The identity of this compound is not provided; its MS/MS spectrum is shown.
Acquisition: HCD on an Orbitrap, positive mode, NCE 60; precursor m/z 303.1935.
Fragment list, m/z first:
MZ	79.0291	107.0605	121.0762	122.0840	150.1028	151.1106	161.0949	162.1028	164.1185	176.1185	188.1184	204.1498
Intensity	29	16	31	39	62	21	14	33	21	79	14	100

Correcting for [M+H]+, the parent compound comes out at 303.1935 - 1.0073 = 302.1862 Da.
Within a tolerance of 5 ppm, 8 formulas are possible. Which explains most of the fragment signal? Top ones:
C7H24ClFN10 +1.4 ppm, 31%
C12H23FN6O2 -1.4 ppm, 51%
C15H22N6O +2.4 ppm, 100%
C13H27N4O2P -3.1 ppm, 48%
C14H27ClN4O -3.7 ppm, 13%
Assigned: C15H22N6O; ppm error +2.4; rings + double bonds 8.
Assign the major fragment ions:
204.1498 C12H18N3+, loss of C3H5N3O
176.1185 C10H14N3+, loss of C5H9N3O
162.1028 C9H12N3+, loss of C6H11N3O
150.1028 C8H12N3+, loss of C7H11N3O
122.0840 C7H10N2+, loss of C8H13N4O
121.0762 C7H9N2+, loss of C8H14N4O
79.0291 C4H3N2+, loss of C11H20N4O
Product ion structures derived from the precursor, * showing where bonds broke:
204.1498 *C1CCCN(c2ccnc(C(C)C)n2)C1
122.0840 *c1ccnc(C(C)C)n1
121.0762 *c1ccnc(C(C)C)n1
79.0291 *c1ccnc(*)n1
The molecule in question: (1-{1-[2-(propan-2-yl)pyrimidin-4-yl]piperidin-3-yl}-1H-1,2,3-triazol-4-yl)methanol (C15H22N6O), SMILES c1c(CO)nnn1C1CCCN(c2ccnc(C(C)C)n2)C1.
